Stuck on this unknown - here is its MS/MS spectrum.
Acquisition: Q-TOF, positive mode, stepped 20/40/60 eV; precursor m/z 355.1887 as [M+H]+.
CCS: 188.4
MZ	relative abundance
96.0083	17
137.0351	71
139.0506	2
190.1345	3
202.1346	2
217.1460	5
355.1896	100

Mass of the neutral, [M+H]+ basis: 355.1887 - 1.0073 = 354.1814 Da
Considering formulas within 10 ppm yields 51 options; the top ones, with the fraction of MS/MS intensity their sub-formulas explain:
C15H23FN6O3 -0.4 ppm, 100%
C16H27N4O3P -1.8 ppm, 100%
C17H27ClN4O2 -2.3 ppm, 100%
C18H22N6O2 +2.8 ppm, 100%
C17H26N2O6 +6.6 ppm, 100%
Although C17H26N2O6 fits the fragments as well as C18H22N6O2 does, the formula is C18H22N6O2 (+2.8 ppm, RDBE 11).
Going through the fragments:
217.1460 C12H17N4+, loss of C6H6N2O2
137.0351 C6H5N2O2+, loss of C12H18N4
Structural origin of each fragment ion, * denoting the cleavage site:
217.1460 *N1CC(c2nc(C3CC3)n[nH]2)C(C2CC2)C1
137.0351 *C(=O)c1cnc(OC)nc1
Output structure COc1ncc(C(=O)N2CC(c3nc(C4CC4)n[nH]3)C(C3CC3)C2)cn1, formula C18H22N6O2.
